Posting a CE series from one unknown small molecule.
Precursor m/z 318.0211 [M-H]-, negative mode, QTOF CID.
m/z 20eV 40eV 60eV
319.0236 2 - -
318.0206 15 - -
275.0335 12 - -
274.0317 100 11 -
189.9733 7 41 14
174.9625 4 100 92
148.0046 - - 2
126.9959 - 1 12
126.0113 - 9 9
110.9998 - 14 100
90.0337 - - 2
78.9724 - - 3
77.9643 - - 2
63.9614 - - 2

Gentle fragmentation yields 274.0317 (C11H13ClNO3S-) as the main ion, while stronger fragmentation makes 110.9998 (C6H4Cl-) the main ion.
Formula	C12H14ClNO5S
Smiles	COC1(C(=O)O)CCN(S(=O)(=O)c2cccc(Cl)c2)C1
